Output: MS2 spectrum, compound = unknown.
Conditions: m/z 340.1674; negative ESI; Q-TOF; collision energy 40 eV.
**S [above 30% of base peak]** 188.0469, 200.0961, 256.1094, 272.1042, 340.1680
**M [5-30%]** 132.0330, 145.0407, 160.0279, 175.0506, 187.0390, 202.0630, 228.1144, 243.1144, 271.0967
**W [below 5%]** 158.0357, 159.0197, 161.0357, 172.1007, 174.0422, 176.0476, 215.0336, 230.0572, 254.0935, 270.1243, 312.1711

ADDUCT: [M-H]-
NEUTRAL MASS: 341.1739
PRECURSOR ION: C19H22N3O3-
FRAGMENTS: 272.1042 C14H14N3O3-; 256.1094 C14H14N3O2-; 188.0469 C9H6N3O2-
FORMULA: C19H23N3O3
RDBE: 10
GROUPS: amide, alcohol, benzene ring, imidazole
SMILES: O=C(c1ccc2c(c1)[nH]c(=O)n2C1CCCC1)N1CC(O)(C2CC2)C1
